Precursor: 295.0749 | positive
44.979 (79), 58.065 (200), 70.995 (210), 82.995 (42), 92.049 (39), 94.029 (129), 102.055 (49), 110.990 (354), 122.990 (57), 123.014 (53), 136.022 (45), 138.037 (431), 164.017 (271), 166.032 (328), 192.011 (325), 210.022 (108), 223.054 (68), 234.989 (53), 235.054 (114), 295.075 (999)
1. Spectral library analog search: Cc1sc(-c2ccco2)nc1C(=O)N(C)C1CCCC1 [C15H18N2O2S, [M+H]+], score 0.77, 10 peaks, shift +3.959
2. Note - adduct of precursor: [M+H]+
3. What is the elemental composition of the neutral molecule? C13H14N2O4S
4. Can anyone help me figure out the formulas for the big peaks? 166.032 C8H8NOS+; 138.037 C7H8NS+; 110.990 C5H3OS+
5. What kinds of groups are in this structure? carboxylic acid, amide, furan, thiazole
6. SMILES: Cc1sc(-c2ccco2)nc1C(=O)N(C)C(C)C(=O)O
7. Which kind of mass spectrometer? Orbitrap ID-X, MSn scans merged into one pseudo-MS2
8. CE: stepped or merged NCE 20/30/40/45/60
